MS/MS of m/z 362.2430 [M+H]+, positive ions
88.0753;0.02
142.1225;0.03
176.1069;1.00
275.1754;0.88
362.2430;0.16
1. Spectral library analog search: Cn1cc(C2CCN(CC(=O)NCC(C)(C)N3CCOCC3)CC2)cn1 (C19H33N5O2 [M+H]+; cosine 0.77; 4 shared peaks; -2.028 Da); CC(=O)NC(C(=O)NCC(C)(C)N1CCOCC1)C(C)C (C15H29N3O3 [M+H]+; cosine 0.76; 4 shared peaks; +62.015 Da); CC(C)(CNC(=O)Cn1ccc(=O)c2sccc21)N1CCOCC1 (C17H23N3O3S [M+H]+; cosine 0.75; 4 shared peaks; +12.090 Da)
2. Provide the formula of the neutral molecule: C20H31N3O3
3. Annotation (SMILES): COc1cccc2c1CCN(CC(=O)NCC(C)(C)N1CCOCC1)C2
4. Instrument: Orbitrap ID-X
5. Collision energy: 30% (normalized)
